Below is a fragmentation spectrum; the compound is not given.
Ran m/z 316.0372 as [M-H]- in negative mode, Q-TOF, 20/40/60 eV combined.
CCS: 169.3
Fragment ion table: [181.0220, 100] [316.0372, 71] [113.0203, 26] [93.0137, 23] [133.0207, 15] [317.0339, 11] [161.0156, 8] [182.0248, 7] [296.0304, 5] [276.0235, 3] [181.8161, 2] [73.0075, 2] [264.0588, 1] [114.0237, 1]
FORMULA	C15H9F2N3OS
SMILES	O=C(Nc1nc(-c2ccccc2)ns1)c1ccc(F)cc1F
